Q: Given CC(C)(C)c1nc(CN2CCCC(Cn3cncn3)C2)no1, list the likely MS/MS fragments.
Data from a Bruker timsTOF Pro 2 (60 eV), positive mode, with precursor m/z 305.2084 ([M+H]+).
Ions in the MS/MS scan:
BEGIN PEAKS
179.130/18
136.087/62
135.092/4
110.097/100
108.081/20
108.056/21
96.082/5
95.074/26
94.066/29
82.066/16
82.041/4
81.071/25
81.058/5
81.045/4
80.050/13
79.055/32
77.039/12
70.041/11
67.055/22
65.039/5
END PEAKS
CCS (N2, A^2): 175.5
